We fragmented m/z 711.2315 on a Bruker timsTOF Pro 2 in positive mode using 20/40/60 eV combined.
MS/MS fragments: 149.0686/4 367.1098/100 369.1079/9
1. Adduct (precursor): [2M+Na]+
2. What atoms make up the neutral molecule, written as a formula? C15H21FN2O4S
3. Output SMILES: CNC(=O)C1(COC)CCCN1S(=O)(=O)c1ccc(F)cc1C
